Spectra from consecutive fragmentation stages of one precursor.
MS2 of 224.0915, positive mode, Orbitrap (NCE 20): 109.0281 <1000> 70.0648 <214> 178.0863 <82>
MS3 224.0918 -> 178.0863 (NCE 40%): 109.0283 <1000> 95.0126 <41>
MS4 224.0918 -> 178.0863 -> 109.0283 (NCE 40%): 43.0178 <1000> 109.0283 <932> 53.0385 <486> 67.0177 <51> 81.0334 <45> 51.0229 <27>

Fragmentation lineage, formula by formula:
C11H14NO4+ -(CH2O2)-> C10H12NO2+ -(C4H7N)-> C6H5O2+
adduct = [M+H]+
formula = C11H13NO4
smiles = Cc1occc1C(=O)NC1(C(=O)O)CCC1
